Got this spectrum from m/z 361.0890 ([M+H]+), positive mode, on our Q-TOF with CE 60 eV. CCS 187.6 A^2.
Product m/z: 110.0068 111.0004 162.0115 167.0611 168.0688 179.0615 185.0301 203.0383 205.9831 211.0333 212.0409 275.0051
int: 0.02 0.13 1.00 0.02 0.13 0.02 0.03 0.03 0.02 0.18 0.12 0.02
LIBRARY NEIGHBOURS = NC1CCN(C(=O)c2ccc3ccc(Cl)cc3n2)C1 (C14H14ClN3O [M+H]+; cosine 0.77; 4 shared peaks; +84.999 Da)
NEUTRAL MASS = 360.0812
FORMULA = C17H17ClN4OS
FRAGMENTS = 212.0409 C12H8N2S+; 211.0333 C12H7N2S+; 162.0115 C7H4N3S+
SMILES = Cc1nn(-c2ccccc2Cl)c2sc(C(=O)N3CCC(N)C3)cc12
